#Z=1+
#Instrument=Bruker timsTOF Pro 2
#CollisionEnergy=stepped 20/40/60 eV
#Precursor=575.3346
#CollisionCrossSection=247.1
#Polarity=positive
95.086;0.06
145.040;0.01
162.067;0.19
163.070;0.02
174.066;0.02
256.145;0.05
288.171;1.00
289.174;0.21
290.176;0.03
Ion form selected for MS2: [2M+H]+. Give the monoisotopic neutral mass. 287.1634. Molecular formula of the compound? C16H21N3O2. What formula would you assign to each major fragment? 288.171 C16H22N3O2+; 256.145 C15H18N3O+; 162.067 C8H8N3O+; 95.086 C7H11+. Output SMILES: C1(CCOC)(CNc2nc3ccccc3c(=O)[nH]2)CCC1.
